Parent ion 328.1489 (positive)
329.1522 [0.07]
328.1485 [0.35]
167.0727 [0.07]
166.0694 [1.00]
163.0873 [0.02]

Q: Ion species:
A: [M+H]+
Q: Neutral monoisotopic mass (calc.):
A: 327.1405
Q: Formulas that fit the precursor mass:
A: C18H21N3OS (+3.3 ppm), C13H21F4N3S (+7.3 ppm), C19H22NO2P (+8.6 ppm); 40 CHNOPSFCl formulas within 10 ppm
Q: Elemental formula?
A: C18H21N3OS
Q: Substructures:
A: amide, pyridine, thiazole
Q: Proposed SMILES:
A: CC(NC(=O)C1CC1c1cccnc1)c1nc2c(s1)CCCC2
Q: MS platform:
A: Bruker timsTOF Pro 2
Q: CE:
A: 20 eV
Q: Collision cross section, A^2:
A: 185.6
